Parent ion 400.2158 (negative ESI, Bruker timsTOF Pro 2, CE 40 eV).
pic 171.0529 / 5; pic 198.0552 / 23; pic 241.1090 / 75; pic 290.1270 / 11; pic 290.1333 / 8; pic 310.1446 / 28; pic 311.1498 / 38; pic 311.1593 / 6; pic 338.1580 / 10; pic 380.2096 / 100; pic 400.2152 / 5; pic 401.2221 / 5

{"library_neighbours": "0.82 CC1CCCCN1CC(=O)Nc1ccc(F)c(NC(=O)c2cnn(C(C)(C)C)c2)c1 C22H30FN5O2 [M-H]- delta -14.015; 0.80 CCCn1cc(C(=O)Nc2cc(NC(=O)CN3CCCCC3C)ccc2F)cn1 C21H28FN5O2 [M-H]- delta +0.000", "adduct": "[M-H]-", "neutral_mass": "401.2227", "formula": "C21H28FN5O2", "rdbe": "10", "smiles": "CC1CCCCN1CC(=O)Nc1ccc(F)c(NC(=O)c2cnn(C(C)C)c2)c1"}
